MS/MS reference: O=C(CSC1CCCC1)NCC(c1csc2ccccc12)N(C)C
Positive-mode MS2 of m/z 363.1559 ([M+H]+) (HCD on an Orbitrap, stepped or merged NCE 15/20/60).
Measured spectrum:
(67.054,122) (C5H7+)
(69.070,95) (C5H9+)
(74.006,32) (C2H4NS+)
(102.001,205) (C3H4NOS+)
(115.057,68) (C6H11S+)
(143.073,89)
(147.026,30) (C9H7S+)
(149.042,266) (C9H9S+)
(159.026,39) (C10H7S+)
(176.053,640) (C10H10NS+)
(198.037,42) (C12H8NS+)
(250.035,131) (C12H12NOS2+)
(300.088,115) (C17H18NS2+)
(318.098,1000) (C17H20NOS2+)
(363.156,275) (C19H27N2OS2+)
